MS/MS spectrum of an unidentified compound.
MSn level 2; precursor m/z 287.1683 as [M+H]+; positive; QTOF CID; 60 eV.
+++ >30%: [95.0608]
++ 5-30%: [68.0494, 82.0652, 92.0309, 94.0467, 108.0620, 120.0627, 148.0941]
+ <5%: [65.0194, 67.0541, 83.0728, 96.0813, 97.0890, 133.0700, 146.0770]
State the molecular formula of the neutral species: C13H20F2N4O. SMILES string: Cn1cnc(CNC(=O)C2CCCN(CC(F)F)C2)c1.
